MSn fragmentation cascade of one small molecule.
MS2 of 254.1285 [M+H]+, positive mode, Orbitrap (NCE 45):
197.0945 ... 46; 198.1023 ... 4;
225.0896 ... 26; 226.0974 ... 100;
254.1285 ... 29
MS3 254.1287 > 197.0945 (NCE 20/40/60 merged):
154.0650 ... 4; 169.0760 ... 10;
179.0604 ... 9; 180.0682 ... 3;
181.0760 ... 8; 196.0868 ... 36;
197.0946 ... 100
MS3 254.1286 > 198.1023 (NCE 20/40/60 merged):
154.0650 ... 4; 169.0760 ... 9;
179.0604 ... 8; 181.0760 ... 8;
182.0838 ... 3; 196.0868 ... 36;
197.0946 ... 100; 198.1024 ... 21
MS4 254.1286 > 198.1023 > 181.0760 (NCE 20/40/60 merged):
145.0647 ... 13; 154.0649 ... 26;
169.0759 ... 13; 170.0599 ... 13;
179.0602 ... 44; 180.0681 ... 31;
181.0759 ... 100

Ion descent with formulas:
C15H16N3O+ -(C3H5O)-> C12H11N3+
C15H16N3O+ -(C3H4O)-> C12H12N3+ -(H3N)-> C12H9N2+
FORMULA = C15H15N3O
CLASS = Quinolines and derivatives / Benzoquinolines
NAME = Ethacridine
SMILES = CCOc1ccc2nc3cc(N)ccc3c(N)c2c1
